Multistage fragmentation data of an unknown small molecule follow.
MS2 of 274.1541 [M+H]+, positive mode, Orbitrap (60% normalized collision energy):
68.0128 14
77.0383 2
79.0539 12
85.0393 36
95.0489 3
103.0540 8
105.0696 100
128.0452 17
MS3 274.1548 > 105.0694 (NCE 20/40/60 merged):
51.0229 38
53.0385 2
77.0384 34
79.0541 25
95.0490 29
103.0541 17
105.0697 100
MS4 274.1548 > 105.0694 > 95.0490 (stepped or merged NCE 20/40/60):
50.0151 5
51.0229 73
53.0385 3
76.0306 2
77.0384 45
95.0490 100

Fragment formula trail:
C15H20N3O2+ -(C7H11N3O2)-> C8H9+
Chemical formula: C15H19N3O2
Known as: Mavacamten
Give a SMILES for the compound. CC(Nc1cc(=O)n(C(C)C)c(=O)[nH]1)c1ccccc1
